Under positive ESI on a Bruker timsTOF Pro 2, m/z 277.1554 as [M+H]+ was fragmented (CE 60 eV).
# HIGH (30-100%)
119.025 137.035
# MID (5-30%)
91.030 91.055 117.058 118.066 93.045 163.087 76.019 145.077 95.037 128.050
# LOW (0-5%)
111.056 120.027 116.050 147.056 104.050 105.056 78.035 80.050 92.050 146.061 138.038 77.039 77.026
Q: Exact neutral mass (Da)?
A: 276.1474
Q: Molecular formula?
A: C15H20N2O3
Q: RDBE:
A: 7
Q: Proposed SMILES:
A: O=C(Nc1ccc(OC2CCCC2)nc1)C(O)C1CC1
Q: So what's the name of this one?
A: N-[6-(cyclopentyloxy)pyridin-3-yl]-2-cyclopropyl-2-hydroxyacetamide
